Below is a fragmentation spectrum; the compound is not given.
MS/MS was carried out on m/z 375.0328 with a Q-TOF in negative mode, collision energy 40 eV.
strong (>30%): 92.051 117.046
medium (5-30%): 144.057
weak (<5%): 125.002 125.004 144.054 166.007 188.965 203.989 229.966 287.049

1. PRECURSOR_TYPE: [M-H]-
2. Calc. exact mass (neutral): 376.0397
3. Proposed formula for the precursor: C16H12ClN4O3S-
4. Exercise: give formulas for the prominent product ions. 203.989 C7H7ClNO2S-, 144.057 C8H6N3-, 92.051 C6H6N-
5. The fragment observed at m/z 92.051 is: C6H6N-
6. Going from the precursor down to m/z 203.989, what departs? C9H5N3O
7. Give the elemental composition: C16H13ClN4O3S
8. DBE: 12
9. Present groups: amide, benzene ring, aryl chloride
10. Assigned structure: CS(=O)(=O)c1ccc(Cl)c(NC(=O)c2cnn(-c3ccccc3)n2)c1
